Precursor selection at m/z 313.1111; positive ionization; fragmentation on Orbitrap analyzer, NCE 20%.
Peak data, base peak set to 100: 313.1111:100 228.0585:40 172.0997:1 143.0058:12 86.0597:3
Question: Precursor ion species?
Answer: [M+H]+
Question: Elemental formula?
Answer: C15H18ClFN2O2
Question: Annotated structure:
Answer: O=C(NC1CC1)C1CN(Cc2c(F)cccc2Cl)CCO1
